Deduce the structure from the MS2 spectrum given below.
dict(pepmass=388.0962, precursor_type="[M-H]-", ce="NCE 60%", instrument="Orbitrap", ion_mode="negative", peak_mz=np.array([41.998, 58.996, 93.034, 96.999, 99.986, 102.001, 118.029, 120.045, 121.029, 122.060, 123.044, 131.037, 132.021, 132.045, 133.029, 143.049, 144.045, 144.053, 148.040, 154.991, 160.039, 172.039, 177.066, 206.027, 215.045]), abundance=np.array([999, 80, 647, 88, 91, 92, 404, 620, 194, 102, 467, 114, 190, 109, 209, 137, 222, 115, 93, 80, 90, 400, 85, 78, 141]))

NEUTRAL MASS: 389.1045
PRECURSOR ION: C18H18N3O5S-
FRAGMENTS: 215.045 C11H7N2O3-, 133.029 C8H5O2-, 123.044 C7H7O2-, 121.029 C7H5O2-, 120.045 C7H6NO-, 118.029 C7H4NO-, 93.034 C6H5O-, 41.998 CNO-
DIAGNOSTIC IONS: 41.998 = cyanate
FORMULA: C18H19N3O5S
RDBE: 11
CLASS: Beta lactams
GROUPS: carboxylic acid, amide, lactam, phenol, primary amine, thioether, benzene ring
SMILES: CC=CC1=C(C(=O)O)N2C(=O)C(NC(=O)C(N)c3ccc(O)cc3)C2SC1
NAME: Cefprozil
